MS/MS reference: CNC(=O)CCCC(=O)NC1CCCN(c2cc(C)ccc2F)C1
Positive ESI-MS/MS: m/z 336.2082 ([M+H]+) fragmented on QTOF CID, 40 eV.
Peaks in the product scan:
peakList <- data.frame(mz_array = c(192.1187, 177.0951, 164.0875, 138.0919, 138.0718, 136.0560, 128.0710, 100.0761),
  intensity_array = c(100, 3, 10, 5, 7, 6, 9, 27),
  ann = c("C12H15FN+", "C11H12FN+", "C10H11FN+", "C8H12NO+", "C8H9FN+", "C8H7FN+", "C6H10NO2+", "C5H10NO+"))
CCS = 181.4
